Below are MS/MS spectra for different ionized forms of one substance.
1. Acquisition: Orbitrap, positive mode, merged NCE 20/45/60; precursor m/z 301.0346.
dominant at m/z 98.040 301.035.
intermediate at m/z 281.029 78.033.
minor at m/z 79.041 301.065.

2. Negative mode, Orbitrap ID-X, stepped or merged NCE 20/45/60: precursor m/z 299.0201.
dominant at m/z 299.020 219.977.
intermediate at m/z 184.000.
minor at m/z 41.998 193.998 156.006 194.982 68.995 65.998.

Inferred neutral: 300.0273 from 301.0346 as [M+H]+; 300.0274 from 299.0201 as [M-H]-
formula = C13H8ClF3N2O
smiles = O=C(Nc1cc(Cl)ccc1C(F)(F)F)c1ccncc1
